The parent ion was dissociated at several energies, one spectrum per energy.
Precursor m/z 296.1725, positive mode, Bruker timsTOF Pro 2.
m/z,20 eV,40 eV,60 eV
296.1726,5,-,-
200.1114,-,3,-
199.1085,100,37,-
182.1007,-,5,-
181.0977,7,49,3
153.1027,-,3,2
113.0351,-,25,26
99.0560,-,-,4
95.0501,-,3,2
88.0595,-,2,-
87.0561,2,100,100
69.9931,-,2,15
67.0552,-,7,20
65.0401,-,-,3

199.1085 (C9H15N2O3+) is most intense at low collision energy but is overtaken by 87.0561 (C3H7N2O+) at high collision energy.
Which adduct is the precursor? [M+H]+
What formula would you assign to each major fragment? 199.1085 C9H15N2O3+, 181.0977 C9H13N2O2+, 113.0351 C4H5N2O2+, 87.0561 C3H7N2O+, 67.0552 C5H7+
Write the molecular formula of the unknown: C13H21N5O3
Inferred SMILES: CCc1nncn1CCNC(=O)NC1CCC(C(=O)O)C1
Compound: rac-(1R,3S)-3-({[2-(3-ethyl-4H-1,2,4-triazol-4-yl)ethyl]carbamoyl}amino)cyclopentane-1-carboxylic acid
